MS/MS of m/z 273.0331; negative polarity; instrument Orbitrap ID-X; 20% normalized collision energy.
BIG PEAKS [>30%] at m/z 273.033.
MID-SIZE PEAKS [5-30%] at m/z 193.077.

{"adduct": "[M-H]-", "neutral_mass": "274.0412", "formula": "C13H10N2O3S", "class": "Benzimidazoles / Phenylbenzimidazoles", "smiles": "O=S(=O)(O)c1ccc2nc(-c3ccccc3)[nH]c2c1", "name": "Ensulizole"}
